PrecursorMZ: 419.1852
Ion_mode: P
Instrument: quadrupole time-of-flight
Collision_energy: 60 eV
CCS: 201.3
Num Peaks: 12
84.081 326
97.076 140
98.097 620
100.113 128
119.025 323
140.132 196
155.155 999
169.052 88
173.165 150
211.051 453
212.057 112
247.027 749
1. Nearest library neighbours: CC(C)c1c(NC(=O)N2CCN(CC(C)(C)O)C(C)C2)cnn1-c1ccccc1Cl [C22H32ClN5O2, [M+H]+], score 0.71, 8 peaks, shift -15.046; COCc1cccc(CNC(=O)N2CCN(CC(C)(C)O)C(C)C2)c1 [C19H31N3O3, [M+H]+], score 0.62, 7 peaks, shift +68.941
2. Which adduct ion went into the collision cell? [M+H]+
3. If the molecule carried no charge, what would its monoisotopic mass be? 418.1772
4. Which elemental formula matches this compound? C21H27ClN4O3
5. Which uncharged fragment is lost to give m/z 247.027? C9H20N2O
6. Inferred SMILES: O(c1cc(NC(=O)N2CCN(CC(C)(C)O)C(C)C2)ccn1)c1ccccc1Cl
7. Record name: N-[2-(2-chlorophenoxy)pyridin-4-yl]-4-(2-hydroxy-2-methylpropyl)-3-methylpiperazine-1-carboxamide
